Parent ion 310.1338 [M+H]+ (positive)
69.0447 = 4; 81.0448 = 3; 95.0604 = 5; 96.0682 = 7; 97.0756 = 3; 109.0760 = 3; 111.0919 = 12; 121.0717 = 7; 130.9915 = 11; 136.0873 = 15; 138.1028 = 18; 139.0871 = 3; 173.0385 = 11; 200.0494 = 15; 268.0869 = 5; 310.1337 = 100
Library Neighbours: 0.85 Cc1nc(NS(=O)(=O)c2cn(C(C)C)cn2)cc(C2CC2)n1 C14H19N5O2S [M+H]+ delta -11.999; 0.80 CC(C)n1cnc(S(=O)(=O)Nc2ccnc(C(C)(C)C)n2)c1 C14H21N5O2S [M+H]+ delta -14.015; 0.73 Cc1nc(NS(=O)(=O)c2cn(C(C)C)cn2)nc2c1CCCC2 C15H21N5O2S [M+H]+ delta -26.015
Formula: C13H19N5O2S
Rdbe: 7
Smiles: c1(C)nc(CC)cc(NS(=O)(=O)c2cn(C(C)C)cn2)n1
Name: N-(6-ethyl-2-methylpyrimidin-4-yl)-1-(propan-2-yl)-1H-imidazole-4-sulfonamide
Instrument: Bruker timsTOF Pro 2
Collision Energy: stepped 20/40/60 eV
Ccs: 176.0
